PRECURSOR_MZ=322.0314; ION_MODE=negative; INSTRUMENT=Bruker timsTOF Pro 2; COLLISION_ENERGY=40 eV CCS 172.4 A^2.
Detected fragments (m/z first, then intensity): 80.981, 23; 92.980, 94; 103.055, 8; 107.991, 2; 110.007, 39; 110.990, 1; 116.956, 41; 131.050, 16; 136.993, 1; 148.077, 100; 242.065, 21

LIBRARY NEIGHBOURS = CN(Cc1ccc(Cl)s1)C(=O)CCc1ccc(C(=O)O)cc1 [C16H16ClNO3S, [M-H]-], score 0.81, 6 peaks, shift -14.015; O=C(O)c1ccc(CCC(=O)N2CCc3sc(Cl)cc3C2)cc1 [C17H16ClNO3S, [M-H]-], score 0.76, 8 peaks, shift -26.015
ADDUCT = [M-H]-
NEUTRAL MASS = 323.0383
FORMULA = C15H14ClNO3S
SMILES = O=C(CCc1ccccc1C(=O)O)NCc1ccc(Cl)s1
